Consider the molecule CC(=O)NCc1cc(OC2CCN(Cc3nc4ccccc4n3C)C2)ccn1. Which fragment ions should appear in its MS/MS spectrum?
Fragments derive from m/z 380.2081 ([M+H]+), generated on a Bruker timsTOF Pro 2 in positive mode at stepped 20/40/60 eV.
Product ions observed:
#,Mass,RA,ion
1,82.066,11,C5H8N+
2,137.071,3,C7H9N2O+
3,145.076,37,C9H9N2+
4,214.135,100,C13H16N3+
5,248.140,4,C13H18N3O2+
6,380.208,8,C21H26N5O2+
